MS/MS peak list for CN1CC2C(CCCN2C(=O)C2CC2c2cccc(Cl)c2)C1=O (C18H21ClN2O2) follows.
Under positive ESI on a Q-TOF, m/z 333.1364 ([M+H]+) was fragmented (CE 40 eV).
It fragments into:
strong (>30%): 144.058
medium (5-30%): 115.055 [C9H7+] 116.062 [C9H8+] 143.051 [C10H7O+] 151.031 [C9H8Cl+] 155.119 [C8H15N2O+] 161.016 [C10H6Cl+] 179.027 [C10H8ClO+]
